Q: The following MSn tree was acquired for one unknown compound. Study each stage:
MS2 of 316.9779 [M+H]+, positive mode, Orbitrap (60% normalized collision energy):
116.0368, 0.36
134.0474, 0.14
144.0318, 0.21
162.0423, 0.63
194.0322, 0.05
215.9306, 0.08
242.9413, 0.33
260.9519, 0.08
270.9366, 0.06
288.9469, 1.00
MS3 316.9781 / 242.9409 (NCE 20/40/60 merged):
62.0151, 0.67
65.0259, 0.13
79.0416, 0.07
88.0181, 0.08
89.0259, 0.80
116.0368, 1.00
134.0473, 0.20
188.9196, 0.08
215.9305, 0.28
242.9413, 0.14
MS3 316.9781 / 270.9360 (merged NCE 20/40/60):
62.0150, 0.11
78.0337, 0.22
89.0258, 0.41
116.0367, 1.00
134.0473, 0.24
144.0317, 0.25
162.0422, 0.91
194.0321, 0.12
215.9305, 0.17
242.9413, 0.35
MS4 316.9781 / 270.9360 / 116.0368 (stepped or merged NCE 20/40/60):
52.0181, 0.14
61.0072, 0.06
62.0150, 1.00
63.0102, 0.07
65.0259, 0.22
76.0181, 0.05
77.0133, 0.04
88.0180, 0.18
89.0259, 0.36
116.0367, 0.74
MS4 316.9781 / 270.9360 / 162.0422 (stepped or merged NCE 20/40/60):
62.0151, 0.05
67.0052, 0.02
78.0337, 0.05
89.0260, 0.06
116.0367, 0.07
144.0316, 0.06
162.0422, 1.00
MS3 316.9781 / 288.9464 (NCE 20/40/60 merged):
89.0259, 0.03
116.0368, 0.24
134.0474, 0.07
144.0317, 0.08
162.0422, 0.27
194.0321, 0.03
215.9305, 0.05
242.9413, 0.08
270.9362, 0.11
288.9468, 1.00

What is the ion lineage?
C10H10IN2O2+, minus C3H6O2 gives C7H4IN2+
C10H10IN2O2+, minus C2H6O gives C8H4IN2O+, minus CIO gives C7H4N2+
C10H10IN2O2+, minus C2H4 gives C8H6IN2O2+
Anyone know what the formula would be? C10H9IN2O2. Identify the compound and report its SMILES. O=C(OCC)c1cn2cc(I)ccc2n1.
